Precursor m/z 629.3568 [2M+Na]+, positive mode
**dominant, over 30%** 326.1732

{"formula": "C18H25NO3", "precursor_ion": "C36H50N2NaO6+", "fragments": "326.1732 C18H25NNaO3+", "instrument": "Bruker timsTOF Pro 2", "collision_energy": "20 eV", "ccs": "246.1"}
